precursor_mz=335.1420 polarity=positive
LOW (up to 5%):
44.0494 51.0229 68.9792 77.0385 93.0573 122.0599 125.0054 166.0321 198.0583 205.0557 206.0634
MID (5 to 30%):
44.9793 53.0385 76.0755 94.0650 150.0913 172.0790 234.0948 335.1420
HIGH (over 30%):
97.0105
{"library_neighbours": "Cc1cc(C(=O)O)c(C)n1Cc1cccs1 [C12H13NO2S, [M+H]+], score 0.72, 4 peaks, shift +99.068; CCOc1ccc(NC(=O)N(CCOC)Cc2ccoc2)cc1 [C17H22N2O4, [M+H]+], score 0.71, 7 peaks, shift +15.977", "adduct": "[M+H]+", "candidate_formulas": "C17H22N2O3S (-1.2 ppm), C11H25Cl2FN4O2 (+2.6 ppm), C25H18O (-3.1 ppm), C17H20ClFN4 (-4.0 ppm); 33 CHNOPSFCl formulas within 5 ppm", "formula": "C17H22N2O3S", "fragments": "172.0790 C8H14NOS+, 97.0105 C5H5S+, 76.0755 C3H10NO+", "smiles": "CCOc1ccccc1NC(=O)N(CCOC)Cc1ccsc1", "instrument": "Orbitrap ID-X, MSn scans merged into one pseudo-MS2", "collision_energy": "merged NCE 15/20/40/60"}
